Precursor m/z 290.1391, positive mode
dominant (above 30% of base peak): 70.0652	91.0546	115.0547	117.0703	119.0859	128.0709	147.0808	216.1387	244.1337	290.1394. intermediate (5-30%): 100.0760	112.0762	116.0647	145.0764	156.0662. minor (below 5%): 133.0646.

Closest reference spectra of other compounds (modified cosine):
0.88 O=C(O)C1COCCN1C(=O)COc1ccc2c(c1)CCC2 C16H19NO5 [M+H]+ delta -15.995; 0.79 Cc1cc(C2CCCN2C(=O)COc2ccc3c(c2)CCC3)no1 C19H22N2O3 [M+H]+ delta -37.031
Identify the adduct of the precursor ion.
[M+H]+
Neutral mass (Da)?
289.1314
Assigned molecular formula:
C16H19NO4
Identify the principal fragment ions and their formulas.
244.1337 C15H18NO2+, 216.1387 C14H18NO+, 147.0808 C10H11O+, 119.0859 C9H11+, 117.0703 C9H9+, 115.0547 C9H7+, 91.0546 C7H7+, 70.0652 C4H8N+
Identify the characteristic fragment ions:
91.0546 = benzyl/tropylium; 70.0652 = pyrrolinium (proline/pyrrolidine immonium)
Enter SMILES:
O=C(O)C1CCCN1C(=O)COc1ccc2c(c1)CCC2
Which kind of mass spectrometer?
Bruker timsTOF Pro 2
Energy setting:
20/40/60 eV combined
Collision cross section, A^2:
172.7
